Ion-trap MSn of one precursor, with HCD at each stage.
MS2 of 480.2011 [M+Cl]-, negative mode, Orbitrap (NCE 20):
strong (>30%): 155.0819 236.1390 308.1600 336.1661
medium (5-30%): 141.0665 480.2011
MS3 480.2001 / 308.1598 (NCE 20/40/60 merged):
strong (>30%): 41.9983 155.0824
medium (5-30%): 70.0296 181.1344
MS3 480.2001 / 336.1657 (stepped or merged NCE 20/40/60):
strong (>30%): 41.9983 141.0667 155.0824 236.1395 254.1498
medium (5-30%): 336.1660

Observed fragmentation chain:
C22H31ClN5O5-, minus C7H9ClN2O gives C15H22N3O4-
C22H31ClN5O5-, minus C7H9ClO gives C15H22N5O4-
- Formula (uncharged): C22H31N5O5
- Please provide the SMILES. CC(C)CC(NC(=O)OCc1ccccc1)C(=O)NC(C(=O)NCC(=O)C=[N+]=[N-])C(C)C
- Identified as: Z-Lvg-chn2
